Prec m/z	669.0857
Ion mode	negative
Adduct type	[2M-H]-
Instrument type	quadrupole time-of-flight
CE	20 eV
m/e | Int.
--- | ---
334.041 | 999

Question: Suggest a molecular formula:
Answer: C15H13NO6S
Question: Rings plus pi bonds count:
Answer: 10
